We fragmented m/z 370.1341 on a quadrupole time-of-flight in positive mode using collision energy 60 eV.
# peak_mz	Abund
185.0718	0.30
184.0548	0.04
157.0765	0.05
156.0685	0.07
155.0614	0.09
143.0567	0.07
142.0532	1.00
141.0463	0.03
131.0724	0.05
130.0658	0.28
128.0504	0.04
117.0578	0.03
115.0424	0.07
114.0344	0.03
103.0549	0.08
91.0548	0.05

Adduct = [M+H]+
Formula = C18H19N5O2S
Smiles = Cc1ccc(-n2ccc(=O)c(C(=O)Nc3nnc(CC(C)C)s3)n2)cc1
Name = 1-(4-methylphenyl)-N-[5-(2-methylpropyl)-1,3,4-thiadiazol-2-yl]-4-oxo-1,4-dihydropyridazine-3-carboxamide
